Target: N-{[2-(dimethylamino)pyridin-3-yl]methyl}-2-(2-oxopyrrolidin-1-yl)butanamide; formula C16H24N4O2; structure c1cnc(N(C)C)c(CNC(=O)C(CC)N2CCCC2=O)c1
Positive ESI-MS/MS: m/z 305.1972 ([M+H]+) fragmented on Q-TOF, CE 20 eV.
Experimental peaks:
abundant [> 30 %]: m/z 123.0922 135.0921 154.0869 305.1975
less abundant [5–30 %]: m/z 126.0918
Collision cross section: 170.4
